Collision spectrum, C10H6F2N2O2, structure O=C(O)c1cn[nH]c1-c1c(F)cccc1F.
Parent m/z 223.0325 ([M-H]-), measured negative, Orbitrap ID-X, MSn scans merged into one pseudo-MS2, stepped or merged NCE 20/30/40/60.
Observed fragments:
65.014 : 7 <C3HN2->; 93.014 : 8 <C6H2F->; 113.021 : 4 <C6H3F2->; 131.030 : 2; 151.036 : 5; 179.042 : 100 <C9H5F2N2->; 203.026 : 2 <C10H4FN2O2->; 223.032 : 10 <C10H5F2N2O2->
